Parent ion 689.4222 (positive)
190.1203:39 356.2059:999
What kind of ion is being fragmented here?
[2M+Na]+
Anyone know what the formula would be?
C17H27N5O2
Note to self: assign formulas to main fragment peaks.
356.2059 C17H27N5NaO2+; 190.1203 C10H17NNaO+
Translate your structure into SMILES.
CCn1nc(C)c(CNC(=O)N2CC3(CCC3)C2C2CCCO2)n1
Which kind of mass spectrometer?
Bruker timsTOF Pro 2
Energy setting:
60 eV
CCS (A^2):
264.8
